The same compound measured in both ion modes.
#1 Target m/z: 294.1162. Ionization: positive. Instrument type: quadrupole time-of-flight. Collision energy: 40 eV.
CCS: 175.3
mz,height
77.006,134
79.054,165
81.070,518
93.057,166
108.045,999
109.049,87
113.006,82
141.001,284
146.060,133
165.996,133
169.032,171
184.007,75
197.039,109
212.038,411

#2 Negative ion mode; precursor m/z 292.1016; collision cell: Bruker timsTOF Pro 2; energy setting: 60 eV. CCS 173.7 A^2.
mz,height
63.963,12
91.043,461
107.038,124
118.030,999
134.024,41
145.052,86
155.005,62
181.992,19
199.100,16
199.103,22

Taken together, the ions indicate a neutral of 293.1089 from 294.1162 as [M+H]+; 293.1089 from 292.1016 as [M-H]-.
Q: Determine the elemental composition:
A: C15H19NO3S
Q: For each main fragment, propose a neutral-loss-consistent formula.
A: from the [M-H]- precursor, 155.005 C6H5NO2S-, 145.052 C9H7NO-, 118.030 C7H4NO-, 107.038 C6H5NO-, 91.043 C6H5N-
Q: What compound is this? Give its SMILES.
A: CCS(=O)(=O)c1ccc(NC(=O)C2CC=CCC2)cc1
